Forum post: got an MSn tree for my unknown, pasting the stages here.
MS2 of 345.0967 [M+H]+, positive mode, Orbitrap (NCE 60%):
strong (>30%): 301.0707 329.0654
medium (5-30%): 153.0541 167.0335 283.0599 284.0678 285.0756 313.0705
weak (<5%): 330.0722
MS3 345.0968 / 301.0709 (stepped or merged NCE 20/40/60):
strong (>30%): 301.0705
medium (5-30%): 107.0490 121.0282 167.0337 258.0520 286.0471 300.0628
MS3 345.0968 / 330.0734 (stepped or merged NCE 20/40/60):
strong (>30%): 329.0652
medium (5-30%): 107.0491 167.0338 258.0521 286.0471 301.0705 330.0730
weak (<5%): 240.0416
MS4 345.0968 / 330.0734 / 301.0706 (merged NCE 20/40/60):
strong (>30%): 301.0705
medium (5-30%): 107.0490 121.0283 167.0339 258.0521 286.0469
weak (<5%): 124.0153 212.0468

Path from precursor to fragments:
C18H17O7+, minus C2H4O gives C16H13O6+
C18H17O7+, minus CH3 gives C17H14O7+, minus CHO gives C16H13O6+
Formula	C18H16O7
Class	Phenylpropanoids and polyketides > Flavonoids
Np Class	Shikimates and Phenylpropanoids; Flavonoids; Flavonols
Smiles	COc1cc(O)c2c(=O)c(O)c(-c3ccc(OC)c(OC)c3)oc2c1
Name	Quercetin 3',4',7-trimethyl ether
